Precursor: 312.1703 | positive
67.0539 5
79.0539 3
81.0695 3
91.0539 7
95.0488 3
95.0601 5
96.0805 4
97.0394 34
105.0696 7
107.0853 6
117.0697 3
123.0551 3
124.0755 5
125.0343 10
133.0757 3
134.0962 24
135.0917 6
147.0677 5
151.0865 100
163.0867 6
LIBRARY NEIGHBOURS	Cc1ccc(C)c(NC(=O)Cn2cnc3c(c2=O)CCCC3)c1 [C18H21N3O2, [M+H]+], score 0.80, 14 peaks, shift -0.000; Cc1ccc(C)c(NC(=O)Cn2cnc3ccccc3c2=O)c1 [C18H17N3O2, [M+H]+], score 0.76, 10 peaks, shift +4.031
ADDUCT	[M+H]+
NEUTRAL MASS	311.1634
CANDIDATE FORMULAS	C15H25ClF3N (+0.8 ppm), C18H21N3O2 (-1.1 ppm), C9H23FN7O2P (-1.5 ppm); 13 CHNOPSFCl formulas within 5 ppm
FORMULA	C18H21N3O2
PRECURSOR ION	C18H22N3O2+
FRAGMENTS	163.0867 C9H11N2O+, 151.0865 C8H11N2O+, 135.0917 C8H11N2+, 134.0962 C9H12N+, 107.0853 C8H11+, 105.0696 C8H9+, 95.0601 C5H7N2+, 91.0539 C7H7+
RDBE	10
SMILES	c12ncn(CC(=O)Nc3cccc(C)c3C)c(=O)c1CCCC2
INSTRUMENT	Orbitrap ID-X
COLLISION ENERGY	NCE 60
